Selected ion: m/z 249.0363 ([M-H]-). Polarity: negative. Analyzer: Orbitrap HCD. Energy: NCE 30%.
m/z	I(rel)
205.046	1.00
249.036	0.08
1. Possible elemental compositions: C8H9ClF2N4O (+1.1 ppm), C13H8F2O3 (-2.3 ppm), C9H15O4PS (+2.8 ppm), C5H10ClF3N4O2 (-3.4 ppm), C8H11FN2O4S (+4.9 ppm); 15 CHNOPSFCl formulas within 5 ppm
2. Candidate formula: C13H8F2O3
3. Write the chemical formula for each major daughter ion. 205.046 C12H7F2O-
4. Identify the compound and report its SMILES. O=C(O)c1cc(-c2ccc(F)cc2F)ccc1O
5. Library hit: diflunisal
